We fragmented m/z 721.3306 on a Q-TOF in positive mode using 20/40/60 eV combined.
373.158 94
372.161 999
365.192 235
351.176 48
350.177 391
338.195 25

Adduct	[2M+Na]+
Formula	C19H27NO3S
Precursor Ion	C38H54N2NaO6S2+
Fragments	372.161 C19H27NNaO3S+
